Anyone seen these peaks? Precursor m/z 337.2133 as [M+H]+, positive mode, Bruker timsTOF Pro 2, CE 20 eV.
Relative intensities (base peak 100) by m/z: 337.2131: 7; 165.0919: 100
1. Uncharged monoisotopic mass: 336.2049
2. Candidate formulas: C11H25F5N6 (-0.2 ppm), C16H33FN2S2 (-2.7 ppm), C18H28N2O4 (+3.3 ppm), C13H26F2N6O2 (-7.5 ppm), C23H28O2 (-8.6 ppm); 25 CHNOPSFCl formulas within 10 ppm
3. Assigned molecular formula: C18H28N2O4
4. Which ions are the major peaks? 165.0919 C10H13O2+
5. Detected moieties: amide; methoxy; secondary amine; benzene ring; piperidine
6. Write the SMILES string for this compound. O(C)C1(C(=O)N(C)Cc2cc(OC)c(OC)cc2C)CCNCC1
7. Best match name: N-[(4,5-dimethoxy-2-methylphenyl)methyl]-4-methoxy-N-methylpiperidine-4-carboxamide
